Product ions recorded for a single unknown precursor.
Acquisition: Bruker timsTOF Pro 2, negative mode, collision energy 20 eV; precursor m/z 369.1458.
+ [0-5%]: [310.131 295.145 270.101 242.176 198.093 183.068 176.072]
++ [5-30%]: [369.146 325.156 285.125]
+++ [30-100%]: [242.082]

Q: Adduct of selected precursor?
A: [M-H]-
Q: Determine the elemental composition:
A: C20H22N2O5
Q: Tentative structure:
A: N1(C(=O)c2ccccc2Nc2ccc(OC)cc2)CCOC(CC(=O)O)C1
Q: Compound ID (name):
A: 2-(4-{2-[(4-methoxyphenyl)amino]benzoyl}morpholin-2-yl)acetic acid
